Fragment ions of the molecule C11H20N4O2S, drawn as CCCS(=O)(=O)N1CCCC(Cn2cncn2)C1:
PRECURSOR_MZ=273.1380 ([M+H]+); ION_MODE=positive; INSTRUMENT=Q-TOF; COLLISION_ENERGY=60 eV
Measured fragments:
pic 68.0508 / 14 (C4H6N+)
pic 70.0414 / 26 (C2H4N3+)
pic 70.0663 / 16 (C4H8N+)
pic 77.0402 / 6 (C6H5+)
pic 79.0556 / 14 (C6H7+)
pic 80.0499 / 9 (C5H6N+)
pic 81.0580 / 9 (C5H7N+)
pic 81.0709 / 15 (C6H9+)
pic 82.0663 / 100 (C5H8N+)
pic 84.0821 / 7 (C5H10N+)
pic 94.0660 / 8 (C6H8N+)
pic 96.0818 / 75 (C6H10N+)
pic 97.0893 / 17 (C6H11N+)
pic 98.0973 / 75 (C6H12N+)
pic 108.0566 / 12 (C5H6N3+)
pic 122.0727 / 8 (C6H8N3+)
